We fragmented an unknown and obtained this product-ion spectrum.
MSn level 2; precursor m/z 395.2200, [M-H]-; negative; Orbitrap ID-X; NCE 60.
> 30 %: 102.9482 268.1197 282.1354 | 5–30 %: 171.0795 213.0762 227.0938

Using [M-H]-, the arithmetic 395.2200 + 1.0073 gives 396.2273 Da for M.
Even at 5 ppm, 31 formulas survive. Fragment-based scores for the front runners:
C17H33FN2O7 +0.2 ppm, 77%
C21H28N6O2 -0.2 ppm, 77%
C13H32N8O4S +1.4 ppm, 71%
C14H33FN8S2 +4.8 ppm, 77%
Equal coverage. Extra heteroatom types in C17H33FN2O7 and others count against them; C21H28N6O2 stands (-0.2 ppm, RDBE 11).
With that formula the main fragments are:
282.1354 C15H16N5O-, loss of C6H11NO
268.1197 C14H14N5O-, loss of C7H13NO
227.0938 C12H11N4O-, loss of C9H16N2O
171.0795 C10H9N3-, loss of C11H18N3O2
Explained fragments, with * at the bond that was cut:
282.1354 *CN1CCN(C(=O)c2ccc3c(NC)ncnc3c2)CC1
268.1197 *N1CCN(C(=O)c2ccc3c(NC)ncnc3c2)CC1
Candidate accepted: CNc1ncnc2cc(C(=O)N3CCN(CC(=O)N4CCCCC4)CC3)ccc12, C21H28N6O2.
